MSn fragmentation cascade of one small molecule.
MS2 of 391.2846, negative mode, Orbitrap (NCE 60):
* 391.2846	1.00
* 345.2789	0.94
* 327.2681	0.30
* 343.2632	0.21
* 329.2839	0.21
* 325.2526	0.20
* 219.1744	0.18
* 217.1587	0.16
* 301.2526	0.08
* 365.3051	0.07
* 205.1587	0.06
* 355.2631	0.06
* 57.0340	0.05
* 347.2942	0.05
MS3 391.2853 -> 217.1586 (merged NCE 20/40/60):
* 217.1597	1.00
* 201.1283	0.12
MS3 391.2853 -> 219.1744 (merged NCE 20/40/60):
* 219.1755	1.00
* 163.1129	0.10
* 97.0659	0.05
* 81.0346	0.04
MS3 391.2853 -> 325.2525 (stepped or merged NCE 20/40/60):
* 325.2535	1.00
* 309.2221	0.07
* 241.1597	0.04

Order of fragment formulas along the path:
C24H39O4- -(C9H18O3)-> C15H21O-
C24H39O4- -(C9H16O3)-> C15H23O-
C24H39O4- -(CH6O3)-> C23H33O-
Identify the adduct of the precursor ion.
[M-H]-
So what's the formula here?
C24H40O4
Q: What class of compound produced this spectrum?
Lipids and lipid-like molecules > Steroids and steroid derivatives
Proper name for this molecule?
Isodeoxycholic acid
Identify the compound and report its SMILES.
CC(CCC(=O)O)C1CCC2C3C(O)CC4CCCCC4(C)C3CC(O)C12C
